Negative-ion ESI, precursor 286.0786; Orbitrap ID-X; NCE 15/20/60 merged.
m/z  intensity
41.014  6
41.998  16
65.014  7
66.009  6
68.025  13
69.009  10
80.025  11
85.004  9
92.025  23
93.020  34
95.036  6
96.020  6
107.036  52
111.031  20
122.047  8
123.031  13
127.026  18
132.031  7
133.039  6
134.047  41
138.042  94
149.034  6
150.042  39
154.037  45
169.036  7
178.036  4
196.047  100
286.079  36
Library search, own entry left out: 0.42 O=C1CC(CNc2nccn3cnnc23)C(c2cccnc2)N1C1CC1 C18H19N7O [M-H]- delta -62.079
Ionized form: [M-H]-
How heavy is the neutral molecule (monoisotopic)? 287.0866
Which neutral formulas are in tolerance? C10H11F6N3 (+0.6 ppm), C9H21NO5S2 (-0.8 ppm), C7H15F2N5O3S (-1.7 ppm), C10H14FN5O2S (+2.3 ppm), C9H13N5O6 (-2.5 ppm); 18 CHNOPSFCl formulas within 5 ppm
What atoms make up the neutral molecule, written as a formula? C9H13N5O6
Assign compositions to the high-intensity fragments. 196.047 C6H6N5O3-; 154.037 C4H4N5O2-; 138.042 C4H4N5O-; 134.047 C5H4N5-; 107.036 C4H3N4-
Write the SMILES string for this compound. C(O)C1OC(Nc2ncnc(N)c2[N+](=O)[O-])C(O)C1O
Proposed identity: Clitocine
Family-level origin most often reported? Tricholomataceae
